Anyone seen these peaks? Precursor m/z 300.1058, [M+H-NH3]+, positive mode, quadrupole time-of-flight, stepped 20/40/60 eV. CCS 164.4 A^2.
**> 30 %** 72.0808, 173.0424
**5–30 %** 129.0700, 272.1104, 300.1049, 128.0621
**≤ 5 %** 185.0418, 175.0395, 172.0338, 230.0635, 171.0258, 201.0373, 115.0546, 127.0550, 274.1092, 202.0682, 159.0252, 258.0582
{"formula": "C17H20N2O2S", "rdbe": "9", "groups": "amide; thioether; benzene ring", "smiles": "CC(C)N(CC(N)=O)C(=O)CSc1ccc2ccccc2c1"}
